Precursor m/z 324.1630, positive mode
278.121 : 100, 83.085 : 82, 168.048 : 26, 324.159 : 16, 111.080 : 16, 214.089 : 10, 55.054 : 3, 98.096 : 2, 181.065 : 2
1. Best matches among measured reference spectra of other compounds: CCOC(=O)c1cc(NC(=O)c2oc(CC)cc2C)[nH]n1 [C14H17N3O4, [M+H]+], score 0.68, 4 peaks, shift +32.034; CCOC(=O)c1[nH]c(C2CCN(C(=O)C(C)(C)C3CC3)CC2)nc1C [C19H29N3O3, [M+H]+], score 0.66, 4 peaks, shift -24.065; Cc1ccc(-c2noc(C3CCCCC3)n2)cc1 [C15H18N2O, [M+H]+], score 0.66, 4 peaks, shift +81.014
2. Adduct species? [M+H]+
3. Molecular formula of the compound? C17H25NO3S
4. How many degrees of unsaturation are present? 6
5. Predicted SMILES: CCOC(=O)c1cc(C(C)C)sc1NC(=O)C1CCCCC1
6. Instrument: Orbitrap ID-X
7. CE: NCE 20
